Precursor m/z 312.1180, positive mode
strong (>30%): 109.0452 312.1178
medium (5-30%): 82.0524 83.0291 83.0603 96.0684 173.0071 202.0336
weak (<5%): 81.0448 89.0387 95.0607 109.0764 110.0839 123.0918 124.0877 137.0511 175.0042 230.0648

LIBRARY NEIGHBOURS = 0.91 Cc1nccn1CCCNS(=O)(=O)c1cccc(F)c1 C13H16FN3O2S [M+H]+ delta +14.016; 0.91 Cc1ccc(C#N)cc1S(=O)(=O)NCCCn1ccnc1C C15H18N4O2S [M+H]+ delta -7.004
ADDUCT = [M+H]+
FORMULA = C14H18FN3O2S
FRAGMENTS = 202.0336 C8H9FNO2S+; 173.0071 C7H6FO2S+; 109.0452 C7H6F+; 83.0603 C4H7N2+; 82.0524 C4H6N2+
GROUPS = sulfonamide; benzene ring; imidazole; aryl fluoride
SMILES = Cc1ccc(F)cc1S(=O)(=O)NCCCn1ccnc1C
INSTRUMENT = Bruker timsTOF Pro 2
COLLISION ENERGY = 20/40/60 eV combined
CCS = 168.1
